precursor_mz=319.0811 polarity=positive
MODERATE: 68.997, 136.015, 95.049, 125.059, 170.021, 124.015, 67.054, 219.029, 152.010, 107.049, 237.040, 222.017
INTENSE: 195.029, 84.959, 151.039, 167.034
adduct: [M+H]+
neutral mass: 318.0740
candidate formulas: C16H14O7 (-0.4 ppm), C12H19ClN4S2 (-0.4 ppm), C12H18F4OS2 (+1.0 ppm), C9H20ClN2O6P (-2.9 ppm), C9H11F5N4O3 (-4.1 ppm); 42 CHNOPSFCl formulas within 5 ppm
formula: C16H14O7
fragments: 195.029 C9H7O5+, 167.034 C8H7O4+, 151.039 C8H7O3+, 136.015 C7H4O3+, 95.049 C6H7O+
class: Benzenoids > Benzene and substituted derivatives > Benzophenones
np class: Polyketides; Aromatic polyketides; Benzophenones
name: methyl 2-(2,6-dihydroxy-4-methylbenzoyl)-3,5-dihydroxybenzoate
smiles: COC(=O)c1cc(O)cc(O)c1C(=O)c1c(O)cc(C)cc1O
reported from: Aspergillus wentii
instrument: Orbitrap ID-X
collision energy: NCE 60%
